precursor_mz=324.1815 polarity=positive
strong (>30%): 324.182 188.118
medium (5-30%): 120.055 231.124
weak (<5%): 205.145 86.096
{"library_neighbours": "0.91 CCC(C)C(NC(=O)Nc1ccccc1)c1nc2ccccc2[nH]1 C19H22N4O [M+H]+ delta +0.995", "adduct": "[M+H]+", "formula": "C18H21N5O", "groups": "urea, benzene ring, pyridine", "smiles": "c1(NC(=O)NC(CC(C)C)c2nnc3ccccn23)ccccc1", "instrument": "Orbitrap ID-X", "collision_energy": "NCE 20"}
